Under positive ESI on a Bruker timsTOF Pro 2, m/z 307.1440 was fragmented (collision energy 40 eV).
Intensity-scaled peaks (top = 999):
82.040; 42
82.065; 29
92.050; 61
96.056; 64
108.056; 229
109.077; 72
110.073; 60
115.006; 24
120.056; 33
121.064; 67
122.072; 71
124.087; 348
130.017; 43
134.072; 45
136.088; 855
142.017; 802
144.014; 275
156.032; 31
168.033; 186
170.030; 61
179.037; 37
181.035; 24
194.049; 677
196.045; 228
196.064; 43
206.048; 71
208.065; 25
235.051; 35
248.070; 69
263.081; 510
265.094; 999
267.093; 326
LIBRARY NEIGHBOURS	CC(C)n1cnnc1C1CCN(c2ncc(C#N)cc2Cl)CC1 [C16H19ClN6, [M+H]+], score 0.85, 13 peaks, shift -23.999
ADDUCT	[M+H]+
NEUTRAL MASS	306.1360
FORMULA	C14H19ClN6
PRECURSOR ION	C14H20ClN6+
FRAGMENTS	263.081 C11H12ClN6+, 194.049 C9H9ClN3+, 168.033 C7H7ClN3+, 142.017 C5H5ClN3+, 136.088 C7H10N3+, 124.087 C6H10N3+, 109.077 C6H9N2+, 108.056 C5H6N3+
SMILES	CC(C)n1cnnc1C1CCN(c2ncc(Cl)cn2)CC1
NAME	5-chloro-2-{4-[4-(propan-2-yl)-4H-1,2,4-triazol-3-yl]piperidin-1-yl}pyrimidine
